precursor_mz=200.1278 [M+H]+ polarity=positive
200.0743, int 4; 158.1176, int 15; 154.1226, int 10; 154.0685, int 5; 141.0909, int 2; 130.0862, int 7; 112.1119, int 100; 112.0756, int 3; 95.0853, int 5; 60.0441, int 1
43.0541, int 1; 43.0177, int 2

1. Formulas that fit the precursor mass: C10H17NO3 (-1.6 ppm)
2. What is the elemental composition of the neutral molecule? C10H17NO3
3. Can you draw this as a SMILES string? C1(NC(C)=O)(C(=O)O)CCCCCC1
4. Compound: 1-acetamidocycloheptane-1-carboxylic acid
5. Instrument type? Orbitrap ID-X
6. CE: NCE 30%
